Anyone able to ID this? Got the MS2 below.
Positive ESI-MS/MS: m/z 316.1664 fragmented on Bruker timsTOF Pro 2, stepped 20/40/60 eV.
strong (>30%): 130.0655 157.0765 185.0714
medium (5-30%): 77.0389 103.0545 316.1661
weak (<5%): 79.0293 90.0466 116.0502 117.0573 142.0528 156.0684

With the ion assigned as [M+H]+, the free molecule has mass 316.1664 - 1.0073 = 315.1591.
Accurate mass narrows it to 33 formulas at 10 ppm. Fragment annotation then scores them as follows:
C8H23FN7O3P +2.3 ppm, 88%
C17H21N3O3 +2.6 ppm, 100%
C8H26N7O2PS -4.8 ppm, 51%
C15H18FN7 -5.2 ppm, 64%
C10H18FN9O2 +7.5 ppm, 69%
The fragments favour C17H21N3O3 (+2.6 ppm; RDBE 9).
Interpretation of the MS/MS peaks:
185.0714 C11H9N2O+, loss of C6H13NO2
157.0765 C10H9N2+, loss of C7H13NO3
156.0684 C10H8N2+, loss of C7H14NO3
142.0528 C9H6N2+, loss of C8H16NO3
130.0655 C9H8N+, loss of C8H14N2O3
103.0545 C8H7+, loss of C9H15N3O3
77.0389 C6H5+, loss of C11H17N3O3; phenyl
Suggested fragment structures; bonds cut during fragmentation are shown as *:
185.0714 *Cc1ccc(Oc2cnccn2)cc1
77.0389 *c1ccc(*)cc1
Structure: COC1CC(CO)N(Cc2ccc(Oc3cnccn3)cc2)C1 (C17H21N3O3).
